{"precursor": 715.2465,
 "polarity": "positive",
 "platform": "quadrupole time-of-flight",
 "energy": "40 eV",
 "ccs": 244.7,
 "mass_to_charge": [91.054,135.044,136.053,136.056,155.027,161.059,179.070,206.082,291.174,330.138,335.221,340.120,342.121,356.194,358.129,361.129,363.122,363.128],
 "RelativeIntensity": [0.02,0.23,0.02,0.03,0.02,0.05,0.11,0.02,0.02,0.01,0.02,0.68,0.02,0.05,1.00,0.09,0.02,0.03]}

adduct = [2M+H]+
formula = C19H19NO6
smiles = COc1cc(C(=O)O)ccc1CCNC(=O)C1COc2ccccc2O1
name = 4-{2-[(2,3-dihydro-1,4-benzodioxin-2-yl)formamido]ethyl}-3-methoxybenzoic acid
